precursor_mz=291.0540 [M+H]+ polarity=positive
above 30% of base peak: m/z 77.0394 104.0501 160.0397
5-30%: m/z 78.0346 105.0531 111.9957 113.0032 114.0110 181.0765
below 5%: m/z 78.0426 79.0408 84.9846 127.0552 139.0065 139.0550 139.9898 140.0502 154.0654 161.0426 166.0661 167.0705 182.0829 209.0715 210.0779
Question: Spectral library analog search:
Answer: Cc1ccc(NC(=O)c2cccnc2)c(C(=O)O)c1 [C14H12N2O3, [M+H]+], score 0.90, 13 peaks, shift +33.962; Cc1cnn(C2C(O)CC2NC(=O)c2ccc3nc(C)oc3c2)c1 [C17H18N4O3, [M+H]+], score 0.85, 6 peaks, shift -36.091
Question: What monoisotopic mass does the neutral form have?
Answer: 290.0458
Question: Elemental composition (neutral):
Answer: C14H11ClN2O3
Question: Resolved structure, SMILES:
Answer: Cc1ccc(NC(=O)c2ccncc2Cl)c(C(=O)O)c1
Question: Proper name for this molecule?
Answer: 2-(3-chloropyridine-4-amido)-5-methylbenzoic acid
Question: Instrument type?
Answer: Bruker timsTOF Pro 2
Question: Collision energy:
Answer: 60 eV
Question: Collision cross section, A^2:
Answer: 171.0
